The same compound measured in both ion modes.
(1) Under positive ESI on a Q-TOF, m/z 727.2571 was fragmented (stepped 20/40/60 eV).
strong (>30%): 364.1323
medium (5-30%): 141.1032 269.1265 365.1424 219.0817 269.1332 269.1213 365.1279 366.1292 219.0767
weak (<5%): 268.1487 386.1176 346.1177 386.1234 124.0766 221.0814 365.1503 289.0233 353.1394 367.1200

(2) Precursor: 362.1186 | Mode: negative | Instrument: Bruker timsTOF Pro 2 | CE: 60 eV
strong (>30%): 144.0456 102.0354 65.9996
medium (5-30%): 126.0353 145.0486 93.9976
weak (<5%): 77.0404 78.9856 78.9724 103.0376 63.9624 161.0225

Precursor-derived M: 363.1249 from 727.2571 as [2M+H]+, 363.1259 from 362.1186 as [M-H]-.
1. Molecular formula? C17H21N3O4S
2. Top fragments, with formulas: from the [M-H]- precursor, 144.0456 C9H6NO-, 126.0353 C9H4N-, 93.9976 CH4NO2S-, 77.0404 C6H5-, 65.9996 C3NO-
3. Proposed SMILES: CS(=O)(=O)NCC1CCCCN1C(=O)c1cc(-c2ccccc2)on1
